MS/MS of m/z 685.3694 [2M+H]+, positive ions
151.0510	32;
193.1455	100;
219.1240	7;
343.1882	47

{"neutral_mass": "342.1804", "formula": "C17H22N6O2", "smiles": "N1(C(=O)Nc2ccc(OC)nc2)CCC(c2nnc3n2CCC3)CC1", "name": "N-(6-methoxypyridin-3-yl)-4-{5H,6H,7H-pyrrolo[2,1-c][1,2,4]triazol-3-yl}piperidine-1-carboxamide", "instrument": "Bruker timsTOF Pro 2", "collision_energy": "40 eV", "ccs": "244.2"}
